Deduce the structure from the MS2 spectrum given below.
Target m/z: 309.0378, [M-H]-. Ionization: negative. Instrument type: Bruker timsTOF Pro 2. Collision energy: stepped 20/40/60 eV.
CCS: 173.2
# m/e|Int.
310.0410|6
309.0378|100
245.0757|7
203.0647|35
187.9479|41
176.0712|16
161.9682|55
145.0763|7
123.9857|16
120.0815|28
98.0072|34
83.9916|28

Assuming [M-H]-, what neutral mass results? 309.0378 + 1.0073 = 310.0451 Da.
82 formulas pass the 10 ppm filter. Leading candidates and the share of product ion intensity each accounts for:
C12H14Cl2F2N2O -0.2 ppm, 73%
C7H13F3N2O6S +1.4 ppm, 79%
C13H14N2O3S2 +1.6 ppm, 98%
C10H15FN2O4S2 -2.1 ppm, 98%
C8H15ClN6OS2 +4.3 ppm, 80%
Tie-break: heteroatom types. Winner C13H14N2O3S2 (+1.6 ppm, RDBE 8); runner-up C10H15FN2O4S2 needs more element kinds.
Key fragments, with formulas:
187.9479 C5H2NO3S2-, loss of C8H11N
161.9682 C4H4NO2S2-, loss of C9H9NO
120.0815 C8H10N-, loss of C5H3NO3S2
83.9916 C3H2NS-, loss of C10H11NO3S
Structural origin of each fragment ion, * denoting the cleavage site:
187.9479 *C(=O)CS(=O)(=O)c1nccs1
161.9682 *CS(=O)(=O)c1nccs1
120.0815 *Nc1cc(C)cc(C)c1
83.9916 *c1nccs1
The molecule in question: N-(3,5-dimethylphenyl)-2-(1,3-thiazole-2-sulfonyl)acetamide (C13H14N2O3S2), SMILES Cc1cc(C)cc(NC(=O)CS(=O)(=O)c2nccs2)c1.
